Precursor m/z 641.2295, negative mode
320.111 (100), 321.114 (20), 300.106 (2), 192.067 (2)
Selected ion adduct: [2M-H]-
MolecularFormula: C17H17F2NO3
Precursor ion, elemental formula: C34H33F4N2O6-
Which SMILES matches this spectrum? O=C(Cc1cccc(O)c1)NCC(O)Cc1ccc(F)cc1F
Which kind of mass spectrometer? Bruker timsTOF Pro 2
Collision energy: 20 eV
Collision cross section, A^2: 236.7
